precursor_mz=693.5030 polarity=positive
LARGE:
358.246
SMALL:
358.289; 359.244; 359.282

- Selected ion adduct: [2M+Na]+
- Formula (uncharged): C19H33N3O2
- Which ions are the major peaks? 358.246 C19H33N3NaO2+
- Instrument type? Bruker timsTOF Pro 2
- Which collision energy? 60 eV
- CCS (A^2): 278.9
